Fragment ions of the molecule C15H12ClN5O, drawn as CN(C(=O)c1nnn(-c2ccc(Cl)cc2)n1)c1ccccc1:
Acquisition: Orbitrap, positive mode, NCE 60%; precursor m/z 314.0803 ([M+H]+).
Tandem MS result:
tall:
147.067	139.005	129.010	127.018	126.010	98.999
medium:
106.065 [C7H8N+]	75.022 [C6H3+]
